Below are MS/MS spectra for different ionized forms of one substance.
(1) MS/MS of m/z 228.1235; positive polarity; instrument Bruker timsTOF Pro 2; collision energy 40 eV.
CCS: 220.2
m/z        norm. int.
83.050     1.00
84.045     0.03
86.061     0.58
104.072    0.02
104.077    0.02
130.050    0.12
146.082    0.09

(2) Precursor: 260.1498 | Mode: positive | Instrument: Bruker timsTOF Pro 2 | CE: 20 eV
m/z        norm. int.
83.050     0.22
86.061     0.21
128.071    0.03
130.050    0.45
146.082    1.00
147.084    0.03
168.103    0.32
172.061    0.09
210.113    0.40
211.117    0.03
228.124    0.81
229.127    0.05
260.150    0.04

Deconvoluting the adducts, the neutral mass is 259.1424 from 228.1235 as [M+H-CH3OH]+; 259.1425 from 260.1498 as [M+H]+.
formula	C12H21NO5
fragments	from the [M+H-CH3OH]+ precursor, 146.082 C6H12NO3+, 130.050 C5H8NO3+, 86.061 C4H8NO+, 83.050 C5H7O+
name	2-[4-(3-methoxy-3-methylbutanoyl)morpholin-3-yl]acetic acid
smiles	COC(C)(C)CC(=O)N1CCOCC1CC(=O)O
